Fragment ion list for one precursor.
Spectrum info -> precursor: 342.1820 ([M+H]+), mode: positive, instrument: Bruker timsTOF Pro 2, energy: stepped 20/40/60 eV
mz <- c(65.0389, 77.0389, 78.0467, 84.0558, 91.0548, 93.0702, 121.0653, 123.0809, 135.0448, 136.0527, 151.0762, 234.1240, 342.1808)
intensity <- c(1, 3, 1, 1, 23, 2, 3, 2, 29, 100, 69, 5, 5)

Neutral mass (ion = [M+H]+): 342.1820 - 1.0073 = 341.1747 Da.
41 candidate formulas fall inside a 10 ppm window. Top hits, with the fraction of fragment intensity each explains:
C12H23N9OS +0.3 ppm, 100%
C16H24FN3O4 -1.1 ppm, 100%
C19H23N3O3 +2.3 ppm, 100%
Parsimony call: C19H23N3O3 (+2.3 ppm, RDBE 10) beats C12H23N9OS, which covers the fragments equally but needs more heteroatom kinds.
Fragment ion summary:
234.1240 C12H16N3O2+, loss of C7H8O
151.0762 C9H11O2+, loss of C10H13N3O
135.0448 C8H7O2+, loss of C11H17N3O
91.0548 C7H7+, loss of C12H17N3O3; benzyl/tropylium
Possible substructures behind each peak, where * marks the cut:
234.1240 *Nc1ccnn1Cc1cccc(OC)c1OC
151.0762 *Cc1cccc(OC)c1OC
135.0448 *c1cccc(OC)c1OC
The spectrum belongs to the C19H23N3O3 compound COc1cccc(Cn2nccc2NC(=O)CC2C=CCC2)c1OC.
